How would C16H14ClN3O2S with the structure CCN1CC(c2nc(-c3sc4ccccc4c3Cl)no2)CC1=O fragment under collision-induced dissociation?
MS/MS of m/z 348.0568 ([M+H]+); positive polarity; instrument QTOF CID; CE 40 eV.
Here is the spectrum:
84.0450 100 C4H6NO+
84.0812 6 C5H10N+
94.0296 3 C5H4NO+
112.0406 3
112.0764 92 C6H10NO+
181.9836 4
208.9943 6 C9H6ClN2S+
